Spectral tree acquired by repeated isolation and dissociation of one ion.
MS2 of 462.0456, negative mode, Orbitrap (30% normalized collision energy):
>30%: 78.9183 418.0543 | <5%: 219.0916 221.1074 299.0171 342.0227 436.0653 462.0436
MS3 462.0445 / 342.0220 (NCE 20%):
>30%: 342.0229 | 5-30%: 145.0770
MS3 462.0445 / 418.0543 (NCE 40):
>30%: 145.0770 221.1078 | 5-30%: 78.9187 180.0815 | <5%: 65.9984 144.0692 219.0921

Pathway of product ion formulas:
C23H17BrN3O3-, minus CO2 gives C22H17BrN3O-
Adduct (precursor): [M-H]-
Suggest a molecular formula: C23H18BrN3O3
Predicted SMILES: Cc1cc(C=C(C#N)C(=O)Nc2cccc(Br)c2)c(C)n1-c1ccc(C(=O)O)cc1
